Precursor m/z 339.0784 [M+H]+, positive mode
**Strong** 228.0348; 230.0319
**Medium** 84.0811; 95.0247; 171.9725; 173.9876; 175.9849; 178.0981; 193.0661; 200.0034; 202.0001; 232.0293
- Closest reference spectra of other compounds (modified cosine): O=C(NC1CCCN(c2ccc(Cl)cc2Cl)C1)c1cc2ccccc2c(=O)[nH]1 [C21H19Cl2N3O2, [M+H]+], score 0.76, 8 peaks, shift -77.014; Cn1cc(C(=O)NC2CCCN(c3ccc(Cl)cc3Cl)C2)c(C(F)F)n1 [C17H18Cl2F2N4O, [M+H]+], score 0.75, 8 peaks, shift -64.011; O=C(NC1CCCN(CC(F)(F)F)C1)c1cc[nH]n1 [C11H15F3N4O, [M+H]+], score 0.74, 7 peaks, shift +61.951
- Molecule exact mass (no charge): 338.0701
- What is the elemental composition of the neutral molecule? C15H16Cl2N4O
- In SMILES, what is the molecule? n1[nH]ccc1C(=O)NC1CCCN(c2ccc(Cl)cc2Cl)C1
- Which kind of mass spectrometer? Bruker timsTOF Pro 2
- Energy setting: 40 eV
- CCS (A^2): 174.0
